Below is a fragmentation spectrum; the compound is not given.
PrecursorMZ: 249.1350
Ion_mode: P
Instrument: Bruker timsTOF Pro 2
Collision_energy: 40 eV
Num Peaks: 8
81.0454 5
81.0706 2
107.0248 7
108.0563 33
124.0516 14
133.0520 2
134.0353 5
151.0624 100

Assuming [M+H]+, subtracting the adduct gives 249.1350 - 1.0073 = 248.1277 Da for the neutral.
Within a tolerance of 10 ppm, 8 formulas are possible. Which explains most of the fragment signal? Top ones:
C12H16N4O2 +1.6 ppm, 100%
C9H17FN4O3 -3.0 ppm, 97%
C7H17ClN8 +5.1 ppm, 80%
C10H21N2O3P -5.1 ppm, 96%
C11H21ClN2O2 -5.8 ppm, 93%
Given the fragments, C12H16N4O2 is the most plausible formula (+1.6 ppm; RDBE 7).
Fragment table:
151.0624 C6H7N4O+, loss of C6H10O
134.0353 C6H4N3O+, loss of C6H13NO
ID: Cn1ncc2c(=O)n(CC3(O)CCCC3)cnc21  FORMULA: C12H16N4O2
